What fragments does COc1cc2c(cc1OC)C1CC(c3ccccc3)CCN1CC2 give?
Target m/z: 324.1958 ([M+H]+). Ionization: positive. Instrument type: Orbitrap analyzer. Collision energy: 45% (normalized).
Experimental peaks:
strong (>30%): 324.1955 165.0909
medium (5-30%): 220.1332 191.1065 177.0909 150.0674 117.0697
weak (<5%): 281.1536 188.1068 133.0647 105.0697 68.0493
